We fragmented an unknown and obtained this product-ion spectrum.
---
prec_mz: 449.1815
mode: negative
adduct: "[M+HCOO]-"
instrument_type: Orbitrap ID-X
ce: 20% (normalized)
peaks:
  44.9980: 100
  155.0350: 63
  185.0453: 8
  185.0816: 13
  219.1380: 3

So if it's [M+HCOO]-, the molecule itself is 449.1815 - 44.9982 = 404.1833 Da.
There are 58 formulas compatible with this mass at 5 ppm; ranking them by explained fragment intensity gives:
C16H21FN10O2 0.0 ppm, 100%
C20H30F2O4S 0.0 ppm, 100%
C22H28O7 -0.5 ppm, 100%
C18H24F4N4O2 -0.6 ppm, 100%
Fragment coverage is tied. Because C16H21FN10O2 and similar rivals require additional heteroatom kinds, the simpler C22H28O7 is chosen (-0.5 ppm; RDBE 9).
MS2 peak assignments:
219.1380 C14H19O2-, loss of C9H10O7
155.0350 C7H7O4-, loss of C16H22O5
44.9980 CHO2-, loss of C22H28O7
Cleaved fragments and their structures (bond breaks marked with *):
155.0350 *OC(=O)C=CC=CC(=O)OC
So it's COC(=O)C=CC=CC(=O)OC1C=C2COC(=O)C2(O)C2(C)CCCC(C)(C)C12, which fits C22H28O7.
